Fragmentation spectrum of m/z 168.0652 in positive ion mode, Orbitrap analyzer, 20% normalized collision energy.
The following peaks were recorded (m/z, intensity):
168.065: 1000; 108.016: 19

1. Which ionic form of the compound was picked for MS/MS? [M+H]+
2. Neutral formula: C8H9NO3
